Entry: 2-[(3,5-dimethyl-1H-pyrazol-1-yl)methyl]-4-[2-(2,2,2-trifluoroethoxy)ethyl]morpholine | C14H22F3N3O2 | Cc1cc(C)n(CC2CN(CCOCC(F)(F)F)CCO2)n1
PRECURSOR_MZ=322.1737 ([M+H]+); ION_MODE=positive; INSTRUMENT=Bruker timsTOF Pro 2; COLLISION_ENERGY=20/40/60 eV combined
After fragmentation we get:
97.076 (24), 109.077 (101), 127.037 (75), 135.092 (198), 153.103 (383), 170.079 (45), 182.080 (48), 184.095 (84), 226.106 (79), 322.174 (999)
Collision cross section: 163.3
